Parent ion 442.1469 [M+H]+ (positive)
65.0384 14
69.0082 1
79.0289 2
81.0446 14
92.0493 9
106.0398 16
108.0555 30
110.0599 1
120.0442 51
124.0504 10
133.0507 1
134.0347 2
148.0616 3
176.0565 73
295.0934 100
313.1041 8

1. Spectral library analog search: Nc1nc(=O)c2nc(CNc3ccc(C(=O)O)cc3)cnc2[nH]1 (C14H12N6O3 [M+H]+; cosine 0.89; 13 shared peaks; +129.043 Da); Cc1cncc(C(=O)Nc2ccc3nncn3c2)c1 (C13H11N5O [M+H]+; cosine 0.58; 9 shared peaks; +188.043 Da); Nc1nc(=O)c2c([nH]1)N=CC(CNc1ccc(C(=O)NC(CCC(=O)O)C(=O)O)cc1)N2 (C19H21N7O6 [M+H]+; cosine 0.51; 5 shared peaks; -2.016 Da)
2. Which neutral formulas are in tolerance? C19H19N7O6 (-0.1 ppm), C16H29Cl2F4N3S (+0.2 ppm), C15H30ClF2NO7S (-0.8 ppm), C18H23N3O10 (+2.9 ppm), C24H24FNO4S (-3.1 ppm); 113 CHNOPSFCl formulas within 5 ppm
3. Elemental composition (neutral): C19H19N7O6
4. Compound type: Amino acids, peptides, and analogues
5. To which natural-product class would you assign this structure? Alkaloids / Pseudoalkaloids
6. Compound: 2-((4-((2-Amino-4-Oxo-1H-Pteridin-6-Yl)Methylamino)Benzoyl)Amino)Pentanedioic Acid
7. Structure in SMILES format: Nc1nc(=O)c2nc(CNc3ccc(C(=O)NC(CCC(=O)O)C(=O)O)cc3)cnc2[nH]1
8. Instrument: Orbitrap ID-X, MSn scans merged into one pseudo-MS2
9. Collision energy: stepped or merged NCE 15/20/40/60
